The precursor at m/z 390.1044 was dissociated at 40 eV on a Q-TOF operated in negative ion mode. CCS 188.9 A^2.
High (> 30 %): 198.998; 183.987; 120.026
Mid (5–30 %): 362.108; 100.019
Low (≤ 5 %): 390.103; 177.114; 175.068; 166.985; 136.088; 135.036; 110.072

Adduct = [M-H]-
Neutral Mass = 391.1114
Precursor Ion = C17H17FN5O3S-
Fragments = 362.108 C16H17FN5O2S-, 198.998 C7H4FN2O2S-, 183.987 C7H3FNO2S-, 120.026 C7H3FN-, 100.019 C7H2N-
Neutral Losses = CO (carbon monoxide) to 362.108
Formula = C17H18FN5O3S
Rdbe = 11
Groups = lactam; nitrile; sulfonamide; benzene ring; pyrazole; aryl fluoride
Smiles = Cc1cc(N2CCCC(NS(=O)(=O)c3ccc(F)cc3C#N)C2=O)n(C)n1
